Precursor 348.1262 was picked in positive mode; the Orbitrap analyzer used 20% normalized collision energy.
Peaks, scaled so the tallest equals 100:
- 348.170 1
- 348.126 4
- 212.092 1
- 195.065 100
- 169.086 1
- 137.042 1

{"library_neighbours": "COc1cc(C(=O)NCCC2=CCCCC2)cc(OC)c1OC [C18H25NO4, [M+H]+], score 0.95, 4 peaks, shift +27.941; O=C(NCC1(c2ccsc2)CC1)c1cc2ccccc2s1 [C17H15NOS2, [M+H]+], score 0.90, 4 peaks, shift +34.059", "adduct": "[M+H]+", "candidate_formulas": "C18H21NO4S (-0.6 ppm), C19H17N5S (-4.4 ppm), C10H20ClF2N5O4 (+5.0 ppm); 37 CHNOPSFCl formulas within 5 ppm", "formula": "C18H21NO4S", "fragments": "195.065 C10H11O4+", "groups": "amide, methoxy, benzene ring, thiophene", "smiles": "COc1cc(C(=O)NCC2(c3cccs3)CC2)cc(OC)c1OC"}
